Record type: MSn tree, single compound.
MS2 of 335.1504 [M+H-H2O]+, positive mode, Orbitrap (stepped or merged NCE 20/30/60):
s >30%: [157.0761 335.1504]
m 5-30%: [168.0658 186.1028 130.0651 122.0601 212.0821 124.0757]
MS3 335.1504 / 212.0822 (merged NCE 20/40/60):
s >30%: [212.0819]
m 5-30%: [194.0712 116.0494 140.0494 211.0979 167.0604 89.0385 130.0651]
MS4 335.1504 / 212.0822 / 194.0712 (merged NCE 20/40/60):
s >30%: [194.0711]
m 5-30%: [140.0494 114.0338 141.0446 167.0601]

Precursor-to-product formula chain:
C19H19N4O2+, minus C7H9NO gives C12H10N3O+, minus H2O gives C12H8N3+
1. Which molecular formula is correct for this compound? C19H20N4O3
2. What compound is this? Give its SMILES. O=C(NCC(O)c1ccc(-n2cccn2)cc1)c1noc2c1CCCC2
